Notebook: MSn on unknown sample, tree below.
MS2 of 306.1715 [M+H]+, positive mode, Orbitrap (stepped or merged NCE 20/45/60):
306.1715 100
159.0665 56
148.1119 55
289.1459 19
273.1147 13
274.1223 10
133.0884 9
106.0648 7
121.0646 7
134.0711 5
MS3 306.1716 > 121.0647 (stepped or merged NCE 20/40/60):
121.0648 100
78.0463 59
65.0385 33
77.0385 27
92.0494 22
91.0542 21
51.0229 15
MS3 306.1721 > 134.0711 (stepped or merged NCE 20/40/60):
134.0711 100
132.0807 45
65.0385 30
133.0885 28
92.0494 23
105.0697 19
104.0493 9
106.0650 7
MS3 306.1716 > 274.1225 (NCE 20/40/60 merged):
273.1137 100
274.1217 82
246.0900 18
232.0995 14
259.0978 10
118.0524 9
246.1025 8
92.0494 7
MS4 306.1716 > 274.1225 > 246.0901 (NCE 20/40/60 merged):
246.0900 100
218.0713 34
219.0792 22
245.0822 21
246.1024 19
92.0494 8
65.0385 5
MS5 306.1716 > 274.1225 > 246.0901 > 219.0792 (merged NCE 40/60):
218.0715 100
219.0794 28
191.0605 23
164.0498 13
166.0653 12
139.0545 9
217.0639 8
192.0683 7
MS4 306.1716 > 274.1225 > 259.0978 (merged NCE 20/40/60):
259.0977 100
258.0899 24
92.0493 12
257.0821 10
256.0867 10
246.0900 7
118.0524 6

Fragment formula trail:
C18H20N5+ -(C11H12N2)-> C7H8N3+
C18H20N5+ -(CH6N)-> C17H14N4+ -(C2H4)-> C15H10N4+ -(CHN)-> C14H9N3+
C18H20N5+ -(CH6N)-> C17H14N4+ -(CH3)-> C16H11N4+
1. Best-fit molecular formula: C18H19N5
2. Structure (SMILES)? CC(C)c1ccc(C2N=C(N)Nc3nc4ccccc4n32)cc1
